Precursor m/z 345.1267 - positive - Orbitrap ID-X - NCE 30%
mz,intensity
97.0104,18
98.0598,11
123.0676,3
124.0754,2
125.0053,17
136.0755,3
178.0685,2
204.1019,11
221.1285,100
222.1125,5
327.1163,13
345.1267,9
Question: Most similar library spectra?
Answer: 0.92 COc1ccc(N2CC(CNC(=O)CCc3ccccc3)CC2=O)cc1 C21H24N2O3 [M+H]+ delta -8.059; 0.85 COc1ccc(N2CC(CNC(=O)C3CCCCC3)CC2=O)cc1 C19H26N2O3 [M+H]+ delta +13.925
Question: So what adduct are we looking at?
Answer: [M+H]+
Question: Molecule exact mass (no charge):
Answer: 344.1195
Question: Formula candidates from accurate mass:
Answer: C18H20N2O3S (-0.1 ppm), C17H22ClFO4 (+1.0 ppm), C14H23ClF2O5 (-2.3 ppm), C10H19ClF6N4 (-2.4 ppm); 43 CHNOPSFCl formulas within 5 ppm
Question: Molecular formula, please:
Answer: C18H20N2O3S
Question: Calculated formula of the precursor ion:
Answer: C18H21N2O3S+
Question: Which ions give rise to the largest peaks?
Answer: 327.1163 C18H19N2O2S+; 221.1285 C12H17N2O2+; 204.1019 C12H14NO2+; 125.0053 C6H5OS+; 97.0104 C5H5S+
Question: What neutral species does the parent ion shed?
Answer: H2O (water) to 327.1163
Question: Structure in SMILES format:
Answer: COc1ccc(N2CC(CNC(=O)Cc3cccs3)CC2=O)cc1
